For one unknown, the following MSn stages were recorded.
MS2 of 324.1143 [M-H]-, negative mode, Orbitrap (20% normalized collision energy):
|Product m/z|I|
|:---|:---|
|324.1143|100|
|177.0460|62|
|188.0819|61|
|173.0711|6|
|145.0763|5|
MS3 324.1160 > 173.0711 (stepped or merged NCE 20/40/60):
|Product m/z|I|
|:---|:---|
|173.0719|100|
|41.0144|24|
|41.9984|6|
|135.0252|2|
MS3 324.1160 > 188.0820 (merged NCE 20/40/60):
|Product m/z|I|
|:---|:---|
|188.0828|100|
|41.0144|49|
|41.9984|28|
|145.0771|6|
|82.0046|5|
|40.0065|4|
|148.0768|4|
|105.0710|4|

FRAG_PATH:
C18H15FN3O2- -(C8H6FNO)-> C10H9N2O-
C18H15FN3O2- -(C8H5FO)-> C10H10N3O-
formula	C18H16FN3O2
smiles	Cc1ccc(C)c(-c2nnc(NC(=O)Cc3ccc(F)cc3)o2)c1
